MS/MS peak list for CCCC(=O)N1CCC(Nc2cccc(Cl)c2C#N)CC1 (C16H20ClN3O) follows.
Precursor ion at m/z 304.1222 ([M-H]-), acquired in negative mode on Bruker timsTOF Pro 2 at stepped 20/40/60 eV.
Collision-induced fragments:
115.0294|3%
150.0108|3%
151.0065|19%
177.0222|14%
234.0806|67%
304.1230|100%
Collision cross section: 176.8
